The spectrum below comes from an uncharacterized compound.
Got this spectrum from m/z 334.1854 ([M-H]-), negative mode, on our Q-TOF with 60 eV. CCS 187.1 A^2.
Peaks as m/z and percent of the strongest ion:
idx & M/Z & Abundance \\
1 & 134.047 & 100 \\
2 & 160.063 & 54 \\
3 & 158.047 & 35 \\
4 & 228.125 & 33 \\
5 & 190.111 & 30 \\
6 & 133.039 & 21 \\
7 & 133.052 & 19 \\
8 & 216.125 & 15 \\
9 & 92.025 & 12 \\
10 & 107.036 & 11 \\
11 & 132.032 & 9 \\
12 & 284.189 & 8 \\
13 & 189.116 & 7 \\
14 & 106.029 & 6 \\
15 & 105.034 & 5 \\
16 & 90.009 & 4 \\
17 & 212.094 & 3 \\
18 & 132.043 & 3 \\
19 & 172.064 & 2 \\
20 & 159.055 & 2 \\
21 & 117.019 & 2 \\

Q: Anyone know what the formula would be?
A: C17H23F2N5
Q: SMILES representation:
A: C1(F)(F)CC12CCC(Nc1ncnc3c1cnn3C(C)(C)C)CC2
